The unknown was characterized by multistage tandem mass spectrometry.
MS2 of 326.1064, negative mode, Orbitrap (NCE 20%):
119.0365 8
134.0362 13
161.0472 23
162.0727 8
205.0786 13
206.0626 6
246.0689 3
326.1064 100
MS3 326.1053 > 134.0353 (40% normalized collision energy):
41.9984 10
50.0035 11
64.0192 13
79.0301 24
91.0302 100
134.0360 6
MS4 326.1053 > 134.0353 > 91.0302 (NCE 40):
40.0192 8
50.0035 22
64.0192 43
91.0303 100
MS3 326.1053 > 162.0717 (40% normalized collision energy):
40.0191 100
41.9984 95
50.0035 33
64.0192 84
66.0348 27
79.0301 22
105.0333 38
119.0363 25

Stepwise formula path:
C16H13FN5O2- -(C10H9FN2O)-> C6H4N3O- -(CHNO)-> C5H3N2-
C16H13FN5O2- -(C6H4N4O2)-> C10H9FN-
- What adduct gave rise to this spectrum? [M-H]-
- Empirical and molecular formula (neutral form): C16H14FN5O2
- Exam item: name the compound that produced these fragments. N-[1-(4-FLUOROPHENYL)ETHYL]-2-[5-(PYRAZIN-2-YL)-1,3,4-OXADIAZOL-2-YL]ACETAMIDE
- Annotation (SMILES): CC(NC(=O)Cc1nnc(-c2cnccn2)o1)c1ccc(F)cc1
